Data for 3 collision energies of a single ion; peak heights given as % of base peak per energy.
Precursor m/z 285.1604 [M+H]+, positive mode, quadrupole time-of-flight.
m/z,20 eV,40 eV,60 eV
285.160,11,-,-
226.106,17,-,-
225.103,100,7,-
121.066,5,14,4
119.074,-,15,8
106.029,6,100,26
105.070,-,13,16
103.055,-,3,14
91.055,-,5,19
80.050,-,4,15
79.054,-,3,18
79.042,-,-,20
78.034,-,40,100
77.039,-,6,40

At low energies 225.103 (C14H13N2O+) dominates the spectrum; 78.034 (C5H4N+) does so at high energies.
Q: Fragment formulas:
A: 225.103 C14H13N2O+, 121.066 C8H9O+, 119.074 C8H9N+, 106.029 C6H4NO+, 105.070 C8H9+, 103.055 C8H7+, 91.055 C7H7+, 80.050 C5H6N+
Q: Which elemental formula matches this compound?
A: C17H20N2O2
Q: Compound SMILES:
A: c1cnccc1C(=O)NCc1cccc(COC(C)C)c1
